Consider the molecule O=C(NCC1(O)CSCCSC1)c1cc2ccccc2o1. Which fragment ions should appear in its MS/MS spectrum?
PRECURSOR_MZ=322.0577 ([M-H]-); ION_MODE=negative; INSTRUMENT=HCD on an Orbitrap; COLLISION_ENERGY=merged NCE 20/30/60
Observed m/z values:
41.9980 310 CNO-
58.9955 488 C2H3S-
117.0339 673 C8H5O-
214.0503 297 C12H8NO3-
216.0658 421 C12H10NO3-
262.0536 710 C13H12NO3S-
304.0467 364 C15H14NO2S2-
322.0573 999 C15H16NO3S2-
